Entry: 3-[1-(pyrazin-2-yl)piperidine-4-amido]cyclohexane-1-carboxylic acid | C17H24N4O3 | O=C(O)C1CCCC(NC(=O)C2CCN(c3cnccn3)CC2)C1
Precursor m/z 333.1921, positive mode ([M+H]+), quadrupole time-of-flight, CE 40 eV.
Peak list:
moz <- c(81.0703, 96.0560, 108.0560, 126.0922, 134.0717, 144.1024, 146.0719, 160.0875, 162.1030, 172.0876, 189.1140, 190.0980)
intensity <- c(42, 26, 1000, 36, 219, 24, 40, 48, 876, 133, 44, 892)
ion <- c("C6H9+", "C4H6N3+", "C5H6N3+", "C7H12NO+", "C7H8N3+", "C7H14NO2+", "C8H8N3+", "C9H10N3+", "C9H12N3+", "C10H10N3+", "C10H13N4+", "C10H12N3O+")
Ion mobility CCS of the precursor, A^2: 180.1
